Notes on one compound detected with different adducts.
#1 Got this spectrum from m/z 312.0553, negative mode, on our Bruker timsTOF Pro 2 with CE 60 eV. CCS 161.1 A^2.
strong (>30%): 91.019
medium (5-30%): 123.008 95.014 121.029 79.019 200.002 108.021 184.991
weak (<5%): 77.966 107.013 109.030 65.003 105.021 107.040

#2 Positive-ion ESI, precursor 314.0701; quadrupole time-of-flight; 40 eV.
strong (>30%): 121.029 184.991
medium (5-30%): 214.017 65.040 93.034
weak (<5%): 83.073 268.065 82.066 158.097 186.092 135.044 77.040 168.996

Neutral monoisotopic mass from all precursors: 313.0626 from 312.0553 as [M-H]-; 313.0628 from 314.0701 as [M+H]+.
Candidate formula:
C13H15NO6S
Annotate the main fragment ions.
from the [M+H]+ precursor, 214.017 C8H8NO4S+, 184.991 C7H5O4S+, 121.029 C7H5O2+, 93.034 C6H5O+, 65.040 C5H5+
Elucidated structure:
c12c(cccc1S(=O)(=O)N1CCCC(C(=O)O)C1)OCO2
